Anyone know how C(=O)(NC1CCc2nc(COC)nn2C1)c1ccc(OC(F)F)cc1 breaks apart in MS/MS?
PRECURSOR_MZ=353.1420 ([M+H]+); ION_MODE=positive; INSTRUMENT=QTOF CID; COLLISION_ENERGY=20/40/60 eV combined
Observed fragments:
# LARGE, over 30%
134.0722	321.1169	353.1433
# MEDIUM, 5 to 30%
121.0293	171.0263
# SMALL, up to 5%
157.0469	252.0844
